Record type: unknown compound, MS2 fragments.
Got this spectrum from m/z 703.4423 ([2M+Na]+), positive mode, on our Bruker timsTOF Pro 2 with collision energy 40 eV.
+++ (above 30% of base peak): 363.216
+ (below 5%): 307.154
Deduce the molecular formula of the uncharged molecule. C20H28N4O
Canonical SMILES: CC(C)(C)n1cc(C(=O)N2CCCCC2CCc2ccccc2)nn1
